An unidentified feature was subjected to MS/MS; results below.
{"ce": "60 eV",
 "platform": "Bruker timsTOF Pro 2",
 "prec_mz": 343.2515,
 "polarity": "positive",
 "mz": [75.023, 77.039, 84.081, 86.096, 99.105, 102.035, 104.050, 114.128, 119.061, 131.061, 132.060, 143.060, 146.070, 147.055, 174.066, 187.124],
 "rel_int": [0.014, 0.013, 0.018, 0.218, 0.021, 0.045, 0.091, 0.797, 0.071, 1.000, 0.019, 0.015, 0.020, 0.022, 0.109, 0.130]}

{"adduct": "[M+H]+", "neutral_mass": "342.2420", "precursor_ion": "C20H31N4O+", "fragments": "174.066 C9H8N3O+, 114.128 C7H16N+, 86.096 C5H12N+", "formula": "C20H30N4O", "rdbe": "8", "groups": "tertiary amine, aniline nitrogen, benzene ring, piperidine", "smiles": "CCC(c1nc(-c2ccc(N3CCCCC3)cc2)no1)N(CC)CC"}
